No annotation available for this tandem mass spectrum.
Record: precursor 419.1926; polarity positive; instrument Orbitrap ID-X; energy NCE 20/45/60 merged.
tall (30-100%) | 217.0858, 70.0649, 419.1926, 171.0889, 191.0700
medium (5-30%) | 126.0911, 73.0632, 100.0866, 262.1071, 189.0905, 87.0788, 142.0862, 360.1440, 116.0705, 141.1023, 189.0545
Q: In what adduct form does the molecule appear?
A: [M+H]+
Q: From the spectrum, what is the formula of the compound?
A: C20H26N4O6
Q: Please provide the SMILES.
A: CCc1cc(=O)oc2cc(OC(C)C(=O)NC(CCCN=C(N)N)C(=O)O)ccc12
Q: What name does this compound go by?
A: EiM08-08824
